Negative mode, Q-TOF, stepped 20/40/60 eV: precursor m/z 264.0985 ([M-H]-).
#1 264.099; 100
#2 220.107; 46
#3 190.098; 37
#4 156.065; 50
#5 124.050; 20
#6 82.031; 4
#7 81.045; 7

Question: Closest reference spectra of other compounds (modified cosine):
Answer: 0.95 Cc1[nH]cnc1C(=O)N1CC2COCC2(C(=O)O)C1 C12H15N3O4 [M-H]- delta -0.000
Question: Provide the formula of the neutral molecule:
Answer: C12H15N3O4
Question: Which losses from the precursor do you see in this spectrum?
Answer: CO2 (carbon dioxide) to 220.107
Question: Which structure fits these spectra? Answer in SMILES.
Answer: c1(C(=O)N2CC3COCC3(C(=O)O)C2)c[nH]c(C)n1
